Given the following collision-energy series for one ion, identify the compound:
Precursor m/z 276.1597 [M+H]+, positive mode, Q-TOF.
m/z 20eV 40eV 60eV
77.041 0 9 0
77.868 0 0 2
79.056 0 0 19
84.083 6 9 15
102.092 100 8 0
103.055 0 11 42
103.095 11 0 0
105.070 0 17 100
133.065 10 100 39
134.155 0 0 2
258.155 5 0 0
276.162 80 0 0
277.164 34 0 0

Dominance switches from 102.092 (C5H12NO+) to 105.070 (C8H9+) across the collision energy range.
Which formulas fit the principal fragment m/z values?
133.065 C9H9O+; 105.070 C8H9+; 103.055 C8H7+; 102.092 C5H12NO+; 84.083 C5H10N+; 79.056 C6H7+
Best-fit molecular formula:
C16H21NO3
Resolved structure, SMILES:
O=C(CC1CCOc2ccccc21)N1CCCC1CO
